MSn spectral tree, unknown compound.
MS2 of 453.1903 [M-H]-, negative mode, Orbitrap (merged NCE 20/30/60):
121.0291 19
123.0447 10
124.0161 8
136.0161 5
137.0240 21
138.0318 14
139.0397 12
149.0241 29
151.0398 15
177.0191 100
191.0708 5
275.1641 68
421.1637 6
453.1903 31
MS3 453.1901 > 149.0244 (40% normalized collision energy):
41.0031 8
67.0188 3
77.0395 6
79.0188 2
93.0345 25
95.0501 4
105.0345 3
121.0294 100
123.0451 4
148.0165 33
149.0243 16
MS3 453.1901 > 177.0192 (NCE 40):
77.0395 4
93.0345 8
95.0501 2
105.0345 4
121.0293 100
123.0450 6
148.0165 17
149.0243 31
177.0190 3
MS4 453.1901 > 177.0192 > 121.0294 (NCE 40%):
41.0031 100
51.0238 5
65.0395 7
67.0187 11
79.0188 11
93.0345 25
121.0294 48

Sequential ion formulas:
C26H29O7- -(C18H24O4)-> C8H5O3-
C26H29O7- -(C17H24O3)-> C9H5O4- -(C2O2)-> C7H5O2-
1. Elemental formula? C26H30O7
2. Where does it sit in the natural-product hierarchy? Shikimates and Phenylpropanoids / Flavonoids
3. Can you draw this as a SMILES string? C=C(C)C(CC=C(C)C)Cc1c(O)cc(OC)c2c1OC(c1ccc(O)cc1O)C(O)C2=O
4. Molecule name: Kushenol I
